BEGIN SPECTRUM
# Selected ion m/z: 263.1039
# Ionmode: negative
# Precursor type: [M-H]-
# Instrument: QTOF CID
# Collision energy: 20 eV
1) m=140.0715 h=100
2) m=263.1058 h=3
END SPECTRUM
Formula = C13H16N2O4
Precursor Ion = C13H15N2O4-
Smiles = Cc1cc(CC(=O)N2C3CCC2C(C(=O)O)C3)no1
